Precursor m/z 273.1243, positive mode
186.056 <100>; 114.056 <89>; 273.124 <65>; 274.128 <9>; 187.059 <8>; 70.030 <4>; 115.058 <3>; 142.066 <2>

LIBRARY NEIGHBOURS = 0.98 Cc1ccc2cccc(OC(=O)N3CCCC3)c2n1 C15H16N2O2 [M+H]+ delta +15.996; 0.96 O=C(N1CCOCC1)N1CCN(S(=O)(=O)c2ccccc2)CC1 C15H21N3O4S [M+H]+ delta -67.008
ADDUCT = [M+H]+
CANDIDATE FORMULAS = C15H16N2O3 (+3.4 ppm), C10H16F4N2O2 (+8.2 ppm), C15H19ClF2 (+9.9 ppm); 28 CHNOPSFCl formulas within 10 ppm
FORMULA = C15H16N2O3
SMILES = c1(OC(=O)N2CCOCC2)cccc2ccc(C)nc12
INSTRUMENT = Bruker timsTOF Pro 2
COLLISION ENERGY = 20 eV
